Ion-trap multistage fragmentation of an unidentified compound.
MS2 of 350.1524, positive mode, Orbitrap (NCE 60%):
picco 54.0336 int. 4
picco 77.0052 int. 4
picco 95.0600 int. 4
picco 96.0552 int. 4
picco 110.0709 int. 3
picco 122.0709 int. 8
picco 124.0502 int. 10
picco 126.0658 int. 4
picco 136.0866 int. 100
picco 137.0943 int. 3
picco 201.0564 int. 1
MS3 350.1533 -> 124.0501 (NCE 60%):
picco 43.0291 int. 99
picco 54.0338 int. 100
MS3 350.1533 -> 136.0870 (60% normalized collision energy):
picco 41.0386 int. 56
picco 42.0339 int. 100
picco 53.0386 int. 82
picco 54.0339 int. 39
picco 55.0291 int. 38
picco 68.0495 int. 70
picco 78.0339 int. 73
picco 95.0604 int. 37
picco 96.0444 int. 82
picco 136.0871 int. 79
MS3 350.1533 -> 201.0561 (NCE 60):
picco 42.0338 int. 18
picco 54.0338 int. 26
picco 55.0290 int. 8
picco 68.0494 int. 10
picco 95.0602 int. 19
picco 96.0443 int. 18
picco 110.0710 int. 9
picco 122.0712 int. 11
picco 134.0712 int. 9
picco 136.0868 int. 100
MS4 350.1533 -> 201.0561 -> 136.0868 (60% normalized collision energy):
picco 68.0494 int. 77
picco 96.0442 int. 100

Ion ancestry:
C17H24N3O3S+ -(C12H18O2S)-> C5H6N3O+
C17H24N3O3S+ -(C10H14O3S)-> C7H10N3+
1. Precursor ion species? [M+H]+
2. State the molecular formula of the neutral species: C17H23N3O3S
3. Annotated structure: Cc1ccc(C(C)C)c(OCc2nnc3n2CCS(=O)(=O)CC3)c1
